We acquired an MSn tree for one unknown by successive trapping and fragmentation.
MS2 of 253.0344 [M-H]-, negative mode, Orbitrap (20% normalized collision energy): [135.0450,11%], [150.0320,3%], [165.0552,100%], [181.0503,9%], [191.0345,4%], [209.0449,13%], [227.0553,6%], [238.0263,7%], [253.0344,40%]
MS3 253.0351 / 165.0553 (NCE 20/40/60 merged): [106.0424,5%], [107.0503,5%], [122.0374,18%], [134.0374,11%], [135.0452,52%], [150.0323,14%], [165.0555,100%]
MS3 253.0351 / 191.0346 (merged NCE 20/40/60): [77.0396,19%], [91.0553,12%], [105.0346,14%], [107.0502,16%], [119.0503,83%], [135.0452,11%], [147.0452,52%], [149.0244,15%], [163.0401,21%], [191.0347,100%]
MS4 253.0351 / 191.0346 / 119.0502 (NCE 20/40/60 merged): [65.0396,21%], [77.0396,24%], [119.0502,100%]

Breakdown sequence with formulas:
C11H9O7-, minus C2O4 gives C9H9O3-
C11H9O7-, minus CH2O3 gives C10H7O4-, minus C2O3 gives C8H7O-
1. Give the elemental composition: C11H10O7
2. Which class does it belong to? Benzene and substituted derivatives / Benzoic acids and derivatives
3. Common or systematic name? (+/-)-strobide B
4. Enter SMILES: COc1c(C)c(O)c(C(=O)O)c2c1C(=O)OC2O
5. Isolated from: Coccomyces strobi
